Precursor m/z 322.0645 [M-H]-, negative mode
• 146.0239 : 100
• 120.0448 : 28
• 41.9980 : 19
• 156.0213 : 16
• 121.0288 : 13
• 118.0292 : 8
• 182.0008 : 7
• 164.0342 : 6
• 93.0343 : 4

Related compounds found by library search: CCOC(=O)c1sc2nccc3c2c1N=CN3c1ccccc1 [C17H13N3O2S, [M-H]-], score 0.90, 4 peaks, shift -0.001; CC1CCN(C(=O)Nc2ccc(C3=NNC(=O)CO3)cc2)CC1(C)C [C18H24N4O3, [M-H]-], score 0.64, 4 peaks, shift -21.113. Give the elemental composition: C16H15ClFNO3. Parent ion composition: C16H14ClFNO3-. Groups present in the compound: phenol; carbamate; benzene ring; aryl fluoride; aryl chloride. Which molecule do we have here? 4-FLUOROPHENETHYL 4-CHLORO-3-HYDROXYBENZYLCARBAMATE. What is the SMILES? O=C(NCc1ccc(Cl)c(O)c1)OCCc1ccc(F)cc1. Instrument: Orbitrap ID-X. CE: 60% (normalized).
